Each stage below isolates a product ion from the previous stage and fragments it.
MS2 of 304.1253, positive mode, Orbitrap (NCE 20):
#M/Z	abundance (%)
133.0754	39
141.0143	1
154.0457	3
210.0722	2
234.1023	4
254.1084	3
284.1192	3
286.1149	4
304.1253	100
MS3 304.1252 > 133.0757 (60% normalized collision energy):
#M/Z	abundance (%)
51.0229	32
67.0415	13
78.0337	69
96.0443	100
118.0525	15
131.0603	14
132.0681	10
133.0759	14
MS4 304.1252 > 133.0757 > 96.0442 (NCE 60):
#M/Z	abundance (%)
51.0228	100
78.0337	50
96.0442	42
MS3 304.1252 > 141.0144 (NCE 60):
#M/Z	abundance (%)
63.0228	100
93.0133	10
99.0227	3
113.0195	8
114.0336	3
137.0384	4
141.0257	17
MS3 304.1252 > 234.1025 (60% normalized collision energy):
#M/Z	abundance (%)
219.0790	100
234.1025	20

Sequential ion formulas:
C16H16F2N3O+ -(C8H7F2NO)-> C8H9N2+
C16H16F2N3O+ -(C9H13N3)-> C7H3F2O+
C16H16F2N3O+ -(CH4F2O)-> C15H12N3+
- What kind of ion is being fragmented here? [M+H]+
- What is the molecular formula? C16H15F2N3O
- Any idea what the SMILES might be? CN(C(=O)c1c(F)cccc1F)C1CN(c2ccccn2)C1
